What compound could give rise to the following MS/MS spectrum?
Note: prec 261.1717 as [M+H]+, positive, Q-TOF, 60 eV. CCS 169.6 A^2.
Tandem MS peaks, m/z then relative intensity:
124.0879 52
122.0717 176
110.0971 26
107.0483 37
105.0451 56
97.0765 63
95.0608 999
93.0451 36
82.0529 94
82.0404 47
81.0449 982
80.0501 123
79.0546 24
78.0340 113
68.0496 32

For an [M+H]+ ion, the uncharged species has mass 261.1717 - 1.0073 = 260.1644 Da.
Entry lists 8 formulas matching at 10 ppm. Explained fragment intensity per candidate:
C11H21FN4O2 -1.7 ppm, 85%
C14H20N4O +2.7 ppm, 100%
C12H25N2O2P -3.6 ppm, 92%
C13H25ClN2O -4.3 ppm, 17%
C7H17FN10 +8.7 ppm, 98%
Tie-break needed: C14H20N4O = C7H17FN10 on fragment coverage. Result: C14H20N4O (+2.7 ppm, RDBE 7).
Assigned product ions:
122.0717 C6H8N3+, loss of C8H13NO
105.0451 C6H5N2+, loss of C8H16N2O
95.0608 C5H7N2+, loss of C9H14N2O
80.0501 C5H6N+, loss of C9H15N3O
78.0340 C5H4N+, loss of C9H17N3O
Proposed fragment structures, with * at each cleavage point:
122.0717 *c1cc(C)nc(NC)n1
95.0608 *c1cc(C)nc(*)n1
The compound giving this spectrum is 4-[(3aR,6aS)-octahydrocyclopenta[c]pyrrole-2-carbonyl]-N,6-dimethylpyrimidin-2-amine, C14H20N4O, SMILES CNc1nc(C)cc(C(=O)N2CC3CCCC3C2)n1.
No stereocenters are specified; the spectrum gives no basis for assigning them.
